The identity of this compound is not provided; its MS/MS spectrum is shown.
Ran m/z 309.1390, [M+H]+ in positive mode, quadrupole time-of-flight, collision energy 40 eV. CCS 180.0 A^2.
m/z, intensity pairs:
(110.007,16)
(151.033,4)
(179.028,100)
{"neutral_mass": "308.1307", "precursor_ion": "C14H21N4O2S+", "fragments": "179.028 C8H7N2OS+; 151.033 C7H7N2S+", "formula": "C14H20N4O2S", "rdbe": "7", "groups": "amide, alcohol, tertiary amine, piperazine, thiophene, pyrazole", "smiles": "C(CO)N1CCN(C(=O)c2cc3c(C)nn(C)c3s2)CC1", "name": "2-(4-{1,3-dimethyl-1H-thieno[2,3-c]pyrazole-5-carbonyl}piperazin-1-yl)ethan-1-ol"}
